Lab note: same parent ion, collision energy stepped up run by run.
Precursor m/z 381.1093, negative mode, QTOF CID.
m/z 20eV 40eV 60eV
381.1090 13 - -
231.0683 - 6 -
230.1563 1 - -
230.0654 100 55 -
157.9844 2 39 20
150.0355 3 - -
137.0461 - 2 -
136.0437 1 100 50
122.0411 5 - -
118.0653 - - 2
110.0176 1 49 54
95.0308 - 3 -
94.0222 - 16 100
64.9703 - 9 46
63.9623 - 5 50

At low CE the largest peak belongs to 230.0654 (C10H13FNO2S-); by high CE, 94.0222 (C6H3F-) is largest.
Question: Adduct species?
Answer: [M-H]-
Question: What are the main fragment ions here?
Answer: 230.0654 C10H13FNO2S-; 157.9844 C6H3FO2S-; 136.0437 C4H10NO2S-; 94.0222 C6H3F-; 64.9703 HO2S-; 63.9623 O2S-
Question: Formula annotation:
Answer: C18H20F2N2O3S
Question: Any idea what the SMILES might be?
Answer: CCN(CC)S(=O)(=O)c1ccc(F)c(C(=O)NCc2ccc(F)cc2)c1
